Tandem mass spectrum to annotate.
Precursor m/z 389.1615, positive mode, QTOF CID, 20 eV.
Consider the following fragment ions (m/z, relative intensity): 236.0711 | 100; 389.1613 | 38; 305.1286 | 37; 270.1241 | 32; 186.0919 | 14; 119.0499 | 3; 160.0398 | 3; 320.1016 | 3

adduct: [M+H]+
formula: C22H20N4O3
smiles: Cc1nnc(C2CCCN2C(=O)c2cccc(COc3cccc(C#N)c3)c2)o1
